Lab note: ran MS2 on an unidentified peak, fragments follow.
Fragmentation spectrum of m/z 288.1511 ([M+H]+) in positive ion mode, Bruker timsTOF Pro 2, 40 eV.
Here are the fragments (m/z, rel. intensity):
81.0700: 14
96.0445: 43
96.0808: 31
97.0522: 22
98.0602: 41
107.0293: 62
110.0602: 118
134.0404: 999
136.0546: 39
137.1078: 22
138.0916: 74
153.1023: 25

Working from [M+H]+: M = 288.1511 - 1.0073 = 287.1438 Da.
Accurate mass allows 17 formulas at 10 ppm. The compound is C16H18FN3O (+1.5 ppm, 9 rings plus double bonds).
Given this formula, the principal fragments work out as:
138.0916 C8H12NO+, loss of C8H7FN2
136.0546 C8H7FN+, loss of C8H12N2O
134.0404 C8H5FN+, loss of C8H14N2O
110.0602 C6H8NO+, loss of C10H11FN2
107.0293 C7H4F+, loss of C9H15N3O
98.0602 C5H8NO+, loss of C11H11FN2
96.0808 C6H10N+, loss of C10H9FN2O
96.0445 C5H6NO+, loss of C11H13FN2
Likely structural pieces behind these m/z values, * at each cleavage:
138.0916 *CCCC1C(=O)N(C)CC1*
136.0546 *Cc1ccc(F)cc1C#N
134.0404 *Cc1ccc(F)cc1C#N
110.0602 *CC1C(=O)N(C)CC1*
Result: 2-{[(4aR,7aS)-6-methyl-5-oxo-octahydro-1H-pyrrolo[3,4-b]pyridin-1-yl]methyl}-5-fluorobenzonitrile | C16H18FN3O | C12CN(C)C(=O)C1CCCN2Cc1ccc(F)cc1C#N
